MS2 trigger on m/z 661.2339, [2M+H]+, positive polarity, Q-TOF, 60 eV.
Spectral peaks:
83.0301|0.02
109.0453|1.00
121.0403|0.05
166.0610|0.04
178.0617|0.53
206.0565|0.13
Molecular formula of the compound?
C16H15FN4O3
Predicted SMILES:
Cc1c(C#N)c(=O)n(CC(=O)NCc2ccc(F)cc2)c(=O)n1C
